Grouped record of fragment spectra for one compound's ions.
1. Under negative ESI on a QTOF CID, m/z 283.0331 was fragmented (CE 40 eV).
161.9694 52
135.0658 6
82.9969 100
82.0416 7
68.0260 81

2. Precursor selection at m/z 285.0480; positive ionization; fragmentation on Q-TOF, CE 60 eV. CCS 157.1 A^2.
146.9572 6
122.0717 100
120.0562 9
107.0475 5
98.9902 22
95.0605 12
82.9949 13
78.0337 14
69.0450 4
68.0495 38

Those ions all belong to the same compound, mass 284.0404 from 283.0331 as [M-H]-; 284.0407 from 285.0480 as [M+H]+.
Composition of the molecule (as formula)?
C10H12N4O2S2
Which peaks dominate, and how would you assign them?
from the [M-H]- precursor, 161.9694 C4H4NO2S2-, 135.0658 C6H7N4-, 82.9969 C4H3S-, 82.0416 C3H4N3-, 68.0260 C2H2N3-
Structure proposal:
O=S(=O)(NC1CCCn2ncnc21)c1cccs1
